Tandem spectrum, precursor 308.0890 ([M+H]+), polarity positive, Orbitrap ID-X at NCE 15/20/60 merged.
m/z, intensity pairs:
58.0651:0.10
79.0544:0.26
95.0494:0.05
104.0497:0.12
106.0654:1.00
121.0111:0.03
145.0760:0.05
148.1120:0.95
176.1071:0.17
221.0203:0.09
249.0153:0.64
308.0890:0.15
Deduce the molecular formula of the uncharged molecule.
C14H17N3OS2
Functional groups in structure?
amide, thioether, benzene ring
Candidate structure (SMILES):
n1nc(C)sc1SC(C(=O)NC(C)C)c1ccccc1
